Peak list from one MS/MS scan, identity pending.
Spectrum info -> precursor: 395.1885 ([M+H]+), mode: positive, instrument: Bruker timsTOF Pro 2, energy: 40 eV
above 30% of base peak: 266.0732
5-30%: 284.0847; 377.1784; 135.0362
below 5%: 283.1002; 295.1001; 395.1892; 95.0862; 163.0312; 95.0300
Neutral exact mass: 394.1805. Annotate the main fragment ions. 377.1784 C22H22FN4O+; 284.0847 C15H11FN3O2+; 266.0732 C15H9FN3O+. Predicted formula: C22H23FN4O2. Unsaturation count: 13. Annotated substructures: amide; alcohol; benzene ring; piperidine; aryl fluoride. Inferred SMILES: CC(O)C1CCN(C(=O)c2nc(-c3ccccc3)n(-c3ccc(F)cc3)n2)CC1.
